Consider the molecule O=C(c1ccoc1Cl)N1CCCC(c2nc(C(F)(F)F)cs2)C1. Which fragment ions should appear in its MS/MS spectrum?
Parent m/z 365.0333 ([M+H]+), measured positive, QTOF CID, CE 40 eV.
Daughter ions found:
{"mz_values": [128.9745,220.0410,86.9639], "intensity_values": [100,13,4], "annotation": ["C5H2ClO2+","C9H9F3NS+",""]}
Ion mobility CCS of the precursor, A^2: 167.8
